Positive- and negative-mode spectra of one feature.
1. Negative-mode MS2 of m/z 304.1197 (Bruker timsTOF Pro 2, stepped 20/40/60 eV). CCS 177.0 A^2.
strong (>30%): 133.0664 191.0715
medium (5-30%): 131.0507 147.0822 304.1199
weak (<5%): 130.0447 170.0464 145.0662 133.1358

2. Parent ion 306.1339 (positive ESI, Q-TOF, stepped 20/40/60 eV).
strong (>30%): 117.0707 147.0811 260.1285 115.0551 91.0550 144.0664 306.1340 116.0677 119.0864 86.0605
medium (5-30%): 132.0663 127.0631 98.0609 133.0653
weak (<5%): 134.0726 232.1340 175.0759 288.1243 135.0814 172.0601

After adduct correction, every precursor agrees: 305.1270 from 304.1197 as [M-H]-, 305.1266 from 306.1339 as [M+H]+.
Question: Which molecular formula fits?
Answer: C16H19NO5
Question: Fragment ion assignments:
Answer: from the [M-H]- precursor, 191.0715 C11H11O3-, 147.0822 C10H11O-, 133.0664 C9H9O-, 131.0507 C9H7O-, 130.0447 C9H6O-
Question: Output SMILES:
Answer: O=C(O)C1COCCN1C(=O)COc1ccc2c(c1)CCC2
